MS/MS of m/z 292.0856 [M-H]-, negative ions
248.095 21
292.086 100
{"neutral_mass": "293.0931", "candidate_formulas": "C14H16ClN3O2 (-0.8 ppm), C6H18Cl2FN7O (-1.8 ppm), C7H16ClN9S (-3.1 ppm), C12H20FNO2S2 (+3.2 ppm), C7H13ClFN9O (+4.5 ppm); 19 CHNOPSFCl formulas within 5 ppm", "formula": "C14H16ClN3O2", "groups": "carboxylic acid, aniline nitrogen, benzene ring, pyrazole, aryl chloride", "smiles": "CCc1nn(C)cc1CNc1ccc(Cl)c(C(=O)O)c1", "name": "2-chloro-5-{[(3-ethyl-1-methyl-1H-pyrazol-4-yl)methyl]amino}benzoic acid", "instrument": "Orbitrap ID-X", "collision_energy": "NCE 15%"}
